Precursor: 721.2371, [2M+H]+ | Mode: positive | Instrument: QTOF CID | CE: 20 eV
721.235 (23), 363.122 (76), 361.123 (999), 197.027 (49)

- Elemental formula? C18H20N2O4S
- What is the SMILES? CCNC(=O)c1cccc(NC(=O)c2ccccc2S(=O)(=O)CC)c1
